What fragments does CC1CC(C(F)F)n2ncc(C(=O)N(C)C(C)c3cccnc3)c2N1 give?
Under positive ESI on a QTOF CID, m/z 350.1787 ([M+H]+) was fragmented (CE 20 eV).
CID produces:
**Intense (above 30% of base peak)** 214.0793
**Moderate (5-30%)** 245.1218, 350.1800, 106.0661
